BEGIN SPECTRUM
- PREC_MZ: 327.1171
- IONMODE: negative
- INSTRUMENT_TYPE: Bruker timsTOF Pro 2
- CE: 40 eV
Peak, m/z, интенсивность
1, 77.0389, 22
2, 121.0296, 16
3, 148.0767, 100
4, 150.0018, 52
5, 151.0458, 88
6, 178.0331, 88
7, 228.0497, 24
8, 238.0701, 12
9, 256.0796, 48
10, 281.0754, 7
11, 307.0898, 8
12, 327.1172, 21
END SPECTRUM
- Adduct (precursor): [M-H]-
- Main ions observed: 281.0754 C16H13N2OS-, 256.0796 C15H14NOS-, 238.0701 C15H12NS-, 228.0497 C13H10NOS-, 178.0331 C9H8NOS-, 151.0458 C8H9NS-, 150.0018 C7H4NOS-, 77.0389 C6H5-
- Which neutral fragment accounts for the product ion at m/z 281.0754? C2H6O
- Which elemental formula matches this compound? C18H20N2O2S
- Substructure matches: amide; benzene ring; thiophene
- Structure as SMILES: CCNC(=O)c1c(NC(=O)c2ccccc2)sc2c1CCCC2
